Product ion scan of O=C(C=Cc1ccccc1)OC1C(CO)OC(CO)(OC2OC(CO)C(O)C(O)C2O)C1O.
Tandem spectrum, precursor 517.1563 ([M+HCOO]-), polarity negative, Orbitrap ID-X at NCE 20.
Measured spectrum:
147.0448 (999, C9H7O2-), 323.0965 (127, C12H19O10-), 471.1490 (40, C21H27O12-)
